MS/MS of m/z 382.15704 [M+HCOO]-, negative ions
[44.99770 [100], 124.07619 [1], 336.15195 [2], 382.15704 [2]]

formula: C17H21F2N3O2
smiles: CC(NC(=O)NCc1nc(C(C)(C)C)co1)c1cccc(F)c1F
instrument: Orbitrap ID-X
collision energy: stepped or merged NCE 15/20/60
